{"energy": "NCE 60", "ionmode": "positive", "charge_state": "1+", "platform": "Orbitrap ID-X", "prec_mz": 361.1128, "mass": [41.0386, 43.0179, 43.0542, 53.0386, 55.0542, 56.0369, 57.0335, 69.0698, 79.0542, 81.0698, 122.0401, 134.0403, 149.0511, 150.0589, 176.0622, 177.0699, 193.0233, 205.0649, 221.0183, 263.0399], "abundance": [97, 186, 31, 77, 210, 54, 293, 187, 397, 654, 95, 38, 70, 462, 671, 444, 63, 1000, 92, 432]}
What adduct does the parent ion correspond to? [M+H]+. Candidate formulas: C17H17FN4O2S (-0.3 ppm), C9H19ClF2N8OS (-1.1 ppm), C9H21FN6O4S2 (+1.5 ppm), C12H20F3N2O5P (-1.9 ppm), C11H19ClF6N2O2 (+4.4 ppm); 55 CHNOPSFCl formulas within 5 ppm. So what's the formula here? C17H17FN4O2S. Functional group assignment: thioether; benzene ring; aryl fluoride. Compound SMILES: O=c1c2nnc(SCC3CCCOC3)n2ccn1-c1ccc(F)cc1.
